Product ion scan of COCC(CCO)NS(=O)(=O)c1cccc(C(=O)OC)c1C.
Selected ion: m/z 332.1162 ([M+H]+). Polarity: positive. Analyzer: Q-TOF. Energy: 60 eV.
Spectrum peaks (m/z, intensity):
91.0546 : 999
106.0419 : 363
77.0390 : 227
119.0134 : 212
105.0338 : 164
89.0388 : 163
121.0650 : 145
134.0365 : 138
149.0601 : 132
78.0465 : 130
117.0338 : 92
71.0494 : 91
Collision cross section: 169.2
